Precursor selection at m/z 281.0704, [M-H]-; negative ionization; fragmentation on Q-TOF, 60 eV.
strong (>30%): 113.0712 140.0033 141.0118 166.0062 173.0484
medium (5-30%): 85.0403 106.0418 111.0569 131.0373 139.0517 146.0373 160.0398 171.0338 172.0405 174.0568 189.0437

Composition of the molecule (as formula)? C13H15ClN2O3
Tentative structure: Cc1cc(O)c(Cl)cc1C(=O)N1CCCC1C(N)=O
Exam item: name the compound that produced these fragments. 1-(5-chloro-4-hydroxy-2-methylbenzoyl)pyrrolidine-2-carboxamide
